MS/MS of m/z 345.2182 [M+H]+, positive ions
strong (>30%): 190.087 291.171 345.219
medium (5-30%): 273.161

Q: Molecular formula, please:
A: C20H28N2O3
Q: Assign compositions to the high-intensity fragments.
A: 291.171 C16H23N2O3+; 273.161 C16H21N2O2+; 190.087 C11H12NO2+
Q: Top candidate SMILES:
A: C1CC1COC1CCN(C(=O)c2ccc(C(=O)NC(C)C)cc2)CC1
Q: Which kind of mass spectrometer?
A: Bruker timsTOF Pro 2
Q: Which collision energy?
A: 20 eV
Q: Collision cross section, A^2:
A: 198.9
